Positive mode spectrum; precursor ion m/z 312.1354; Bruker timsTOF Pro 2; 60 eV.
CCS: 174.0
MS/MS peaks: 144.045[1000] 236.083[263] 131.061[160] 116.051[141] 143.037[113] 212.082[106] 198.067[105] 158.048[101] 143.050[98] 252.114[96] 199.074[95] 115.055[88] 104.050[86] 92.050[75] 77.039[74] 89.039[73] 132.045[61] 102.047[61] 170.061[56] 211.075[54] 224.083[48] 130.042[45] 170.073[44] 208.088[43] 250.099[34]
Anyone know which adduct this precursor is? [M+H]+. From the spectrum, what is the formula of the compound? C17H17N3O3. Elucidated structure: c12nnc(-c3cc4ccccc4o3)n1CCC(C(=O)OC)CC2.
